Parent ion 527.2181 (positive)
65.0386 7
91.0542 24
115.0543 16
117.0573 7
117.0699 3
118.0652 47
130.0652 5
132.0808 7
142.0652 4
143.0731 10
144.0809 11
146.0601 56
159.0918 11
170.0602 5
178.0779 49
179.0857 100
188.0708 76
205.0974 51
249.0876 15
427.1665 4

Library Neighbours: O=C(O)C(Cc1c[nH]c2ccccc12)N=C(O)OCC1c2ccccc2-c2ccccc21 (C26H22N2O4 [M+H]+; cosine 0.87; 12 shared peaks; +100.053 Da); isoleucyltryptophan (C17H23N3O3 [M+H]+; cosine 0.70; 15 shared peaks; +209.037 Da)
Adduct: [M+H]+
Candidate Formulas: C22H37F6O3PS (+0.6 ppm), C31H30N2O6 (+0.8 ppm), C23H35Cl2F3N4O2 (+3.6 ppm); 209 CHNOPSFCl formulas within 5 ppm
Formula: C31H30N2O6
Fragments: 205.0974 C11H13N2O2+; 188.0708 C11H10NO2+; 179.0857 C14H11+; 178.0779 C14H10+; 146.0601 C9H8NO+
Smiles: c1c(CC(NC(=O)OCC2c3ccccc3-c3ccccc32)C(=O)O)c2ccccc2n1C(=O)OC(C)(C)C
Name: Fmoc-D-Trp(Boc)-OH
Instrument: Orbitrap ID-X, MSn scans merged into one pseudo-MS2
Collision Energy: stepped or merged NCE 15/20/40/60
